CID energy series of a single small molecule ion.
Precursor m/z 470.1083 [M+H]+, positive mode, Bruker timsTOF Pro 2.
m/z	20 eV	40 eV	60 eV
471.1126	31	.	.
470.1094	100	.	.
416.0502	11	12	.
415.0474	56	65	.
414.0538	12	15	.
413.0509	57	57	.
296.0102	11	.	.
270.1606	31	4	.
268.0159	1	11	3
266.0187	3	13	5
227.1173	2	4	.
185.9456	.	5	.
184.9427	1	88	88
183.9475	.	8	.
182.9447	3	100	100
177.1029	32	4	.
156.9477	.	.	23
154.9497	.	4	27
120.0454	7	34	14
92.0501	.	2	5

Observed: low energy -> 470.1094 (C23H25BrN3O3+) base peak; high energy -> 182.9447 (C7H4BrO+) base peak.
1. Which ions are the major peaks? 413.0509 C20H18BrN2O3+, 270.1606 C16H20N3O+, 266.0187 C12H13BrNO+, 182.9447 C7H4BrO+, 177.1029 C10H13N2O+, 154.9497 C6H4Br+, 120.0454 C7H6NO+
2. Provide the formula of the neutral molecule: C23H24BrN3O3
3. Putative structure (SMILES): O=C(NC1CC1)c1cccc(NC(=O)C2CCN(C(=O)c3ccc(Br)cc3)CC2)c1
